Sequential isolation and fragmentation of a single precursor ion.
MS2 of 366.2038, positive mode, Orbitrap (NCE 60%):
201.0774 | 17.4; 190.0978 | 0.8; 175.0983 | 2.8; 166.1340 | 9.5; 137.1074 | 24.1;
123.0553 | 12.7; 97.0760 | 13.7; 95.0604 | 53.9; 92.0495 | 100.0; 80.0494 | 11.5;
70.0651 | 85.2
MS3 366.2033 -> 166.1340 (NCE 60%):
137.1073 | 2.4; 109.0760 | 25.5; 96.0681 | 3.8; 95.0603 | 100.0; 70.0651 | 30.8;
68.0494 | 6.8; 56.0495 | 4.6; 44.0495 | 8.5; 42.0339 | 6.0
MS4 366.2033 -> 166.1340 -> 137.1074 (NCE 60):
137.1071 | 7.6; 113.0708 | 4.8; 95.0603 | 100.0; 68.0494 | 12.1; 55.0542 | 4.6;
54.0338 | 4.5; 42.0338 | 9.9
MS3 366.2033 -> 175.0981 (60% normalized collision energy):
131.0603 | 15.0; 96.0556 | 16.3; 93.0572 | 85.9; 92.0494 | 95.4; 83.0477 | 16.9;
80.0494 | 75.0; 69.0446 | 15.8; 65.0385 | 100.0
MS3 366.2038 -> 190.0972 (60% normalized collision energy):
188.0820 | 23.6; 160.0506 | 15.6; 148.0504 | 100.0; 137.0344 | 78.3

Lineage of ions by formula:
C19H24N7O+ -(C10H8N4O)-> C9H16N3+ -(CH3N)-> C8H13N2+
C19H24N7O+ -(C10H13N3O)-> C9H11N4+
C19H24N7O+ -(C9H12N4)-> C10H12N3O+
Precursor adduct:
[M+H]+
MolecularFormula:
C19H23N7O
Suggested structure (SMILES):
Cn1nccc1C1CCCN(C(=O)Nc2ccn(Cc3ccncc3)n2)C1
